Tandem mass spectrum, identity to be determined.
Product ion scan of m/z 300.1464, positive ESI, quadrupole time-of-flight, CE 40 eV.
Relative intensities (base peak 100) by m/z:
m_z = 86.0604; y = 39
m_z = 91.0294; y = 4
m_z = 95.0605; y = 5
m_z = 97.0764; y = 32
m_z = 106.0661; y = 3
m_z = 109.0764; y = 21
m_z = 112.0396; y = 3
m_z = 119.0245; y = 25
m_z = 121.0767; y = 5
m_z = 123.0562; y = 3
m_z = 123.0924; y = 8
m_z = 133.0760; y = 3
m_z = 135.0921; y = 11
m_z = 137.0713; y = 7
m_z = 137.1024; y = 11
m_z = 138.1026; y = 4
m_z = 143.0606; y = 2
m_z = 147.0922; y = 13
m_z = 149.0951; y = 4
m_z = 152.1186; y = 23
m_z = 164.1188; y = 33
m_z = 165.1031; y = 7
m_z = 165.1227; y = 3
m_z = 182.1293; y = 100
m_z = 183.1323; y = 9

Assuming [M+H]+, subtracting the adduct gives 300.1464 - 1.0073 = 299.1391 Da for the neutral.
We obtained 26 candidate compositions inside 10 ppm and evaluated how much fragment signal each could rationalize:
C12H18FN5O3 -0.8 ppm, 97%
C13H22N3O3P -2.5 ppm, 97%
C15H17N5O2 +3.0 ppm, 98%
C10H18ClN9 +5.9 ppm, 93%
C12H21N5O2S -8.3 ppm, 97%
Equal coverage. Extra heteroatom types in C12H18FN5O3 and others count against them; C15H17N5O2 stands (+3.0 ppm, RDBE 10).
Can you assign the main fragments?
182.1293 C9H16N3O+, loss of C6H2N2O
164.1188 C9H14N3+, loss of C6H4N2O2
119.0245 C6H3N2O+, loss of C9H15N3O
97.0764 C5H9N2+, loss of C10H9N3O2
86.0604 C4H8NO+, loss of C11H10N4O
Which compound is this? 5-cyano-N-[(2R,3S)-2-(1,5-dimethyl-1H-pyrazol-4-yl)oxolan-3-yl]-1H-pyrrole-2-carboxamide, C15H17N5O2, SMILES Cc1c(C2OCCC2NC(=O)c2ccc(C#N)[nH]2)cnn1C.
